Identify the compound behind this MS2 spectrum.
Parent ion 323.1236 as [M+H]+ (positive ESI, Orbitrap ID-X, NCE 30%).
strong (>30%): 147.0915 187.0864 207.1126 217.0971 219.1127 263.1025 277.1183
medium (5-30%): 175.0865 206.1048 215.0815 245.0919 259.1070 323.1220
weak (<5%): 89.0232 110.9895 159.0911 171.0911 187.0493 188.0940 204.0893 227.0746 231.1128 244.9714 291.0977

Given [M+H]+, one obtains M = 323.1236 - 1.0073 = 322.1163 Da.
5 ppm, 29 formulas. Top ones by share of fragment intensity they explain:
C15H18N2O6 -0.5 ppm, 97%
C9H19N6O5P +2.7 ppm, 84%
C7H21F2N6O2PS +3.4 ppm, 83%
C16H19FN2O2S +3.7 ppm, 69%
C16H14N6O2 -4.7 ppm, 69%
Taking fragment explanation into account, C15H18N2O6 ranks highest (-0.5 ppm; RDBE 8).
Major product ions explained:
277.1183 C14H17N2O4+, loss of formic acid (or H2O + CO) (CH2O2)
263.1025 C13H15N2O4+, loss of acetic acid (C2H4O2)
245.0919 C13H13N2O3+, loss of C2H6O3
219.1127 C12H15N2O2+, loss of C3H4O4
217.0971 C12H13N2O2+, loss of C3H6O4
207.1126 C11H15N2O2+, loss of C4H4O4
187.0864 C11H11N2O+, loss of C4H8O5
175.0865 C10H11N2O+, loss of C5H8O5
147.0915 C9H11N2+, loss of C6H8O6
This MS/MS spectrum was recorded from COC(=O)N1CCCc2cc(NC(=O)COCC(=O)O)ccc21, which has the formula C15H18N2O6.
Remember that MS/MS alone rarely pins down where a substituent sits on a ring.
